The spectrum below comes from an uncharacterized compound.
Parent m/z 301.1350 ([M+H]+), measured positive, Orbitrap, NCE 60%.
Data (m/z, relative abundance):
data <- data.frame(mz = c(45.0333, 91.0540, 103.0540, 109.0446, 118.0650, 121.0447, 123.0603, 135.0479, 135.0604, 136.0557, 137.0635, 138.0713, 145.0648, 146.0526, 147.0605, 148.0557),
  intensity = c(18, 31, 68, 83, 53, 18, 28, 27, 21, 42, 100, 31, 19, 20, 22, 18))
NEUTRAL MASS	300.1274
PRECURSOR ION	C17H18FN2O2+
FRAGMENTS	137.0635 C8H8FN+, 136.0557 C8H7FN+, 118.0650 C8H8N+, 109.0446 C7H6F+, 103.0540 C8H7+
DIAGNOSTIC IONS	109.0446 = fluorobenzyl; 91.0540 = benzyl/tropylium
FORMULA	C17H17FN2O2
RDBE	10
GROUPS	urea, benzene ring, morpholine, aryl fluoride
SMILES	c1ccccc1NC(=O)N1CCOC(c2ccc(F)cc2)C1
